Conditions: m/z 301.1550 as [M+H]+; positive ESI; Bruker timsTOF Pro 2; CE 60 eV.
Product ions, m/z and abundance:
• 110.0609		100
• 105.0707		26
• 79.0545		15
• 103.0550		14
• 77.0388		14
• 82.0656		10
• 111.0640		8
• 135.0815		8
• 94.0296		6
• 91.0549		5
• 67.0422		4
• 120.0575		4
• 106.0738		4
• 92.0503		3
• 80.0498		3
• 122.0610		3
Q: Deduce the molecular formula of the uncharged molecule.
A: C17H20N2O3
Q: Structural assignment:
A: COc1ccccc1C(C)NC(=O)COc1ccc(C)nc1
